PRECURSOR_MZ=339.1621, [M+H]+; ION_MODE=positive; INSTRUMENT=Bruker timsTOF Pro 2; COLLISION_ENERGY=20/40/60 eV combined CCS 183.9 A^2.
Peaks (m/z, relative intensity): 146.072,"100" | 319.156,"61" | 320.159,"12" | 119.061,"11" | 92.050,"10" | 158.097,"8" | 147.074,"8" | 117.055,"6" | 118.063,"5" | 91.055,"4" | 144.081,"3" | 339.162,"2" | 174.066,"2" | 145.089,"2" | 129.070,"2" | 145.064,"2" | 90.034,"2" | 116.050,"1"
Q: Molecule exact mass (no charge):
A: 338.1543
Q: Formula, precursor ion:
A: C19H20FN4O+
Q: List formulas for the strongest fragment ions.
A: 319.156 C19H19N4O+, 158.097 C11H12N+, 146.072 C8H8N3+, 91.055 C7H7+
Q: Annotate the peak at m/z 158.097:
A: C11H12N+
Q: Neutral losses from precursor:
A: FH (hydrogen fluoride) to 319.156
Q: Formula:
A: C19H19FN4O
Q: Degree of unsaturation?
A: 12
Q: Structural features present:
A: amide, benzene ring, pyridine, pyrrolidine, pyrazole
Q: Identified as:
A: 1-(3-fluoro-3-phenylpyrrolidin-1-yl)-2-{5-methyl-1H-pyrazolo[3,4-b]pyridin-1-yl}ethan-1-one
Q: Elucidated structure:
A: Cc1cnc2c(cnn2CC(=O)N2CCC(F)(c3ccccc3)C2)c1
